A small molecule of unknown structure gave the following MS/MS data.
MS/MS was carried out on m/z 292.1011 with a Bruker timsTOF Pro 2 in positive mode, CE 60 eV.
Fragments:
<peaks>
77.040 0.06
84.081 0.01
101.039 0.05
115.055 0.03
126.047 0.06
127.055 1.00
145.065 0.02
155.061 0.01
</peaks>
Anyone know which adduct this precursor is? [M+H]+. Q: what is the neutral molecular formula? C15H17NO3S. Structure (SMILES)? c1ccc2c(S(=O)(=O)N3CCCC3CO)cccc2c1.
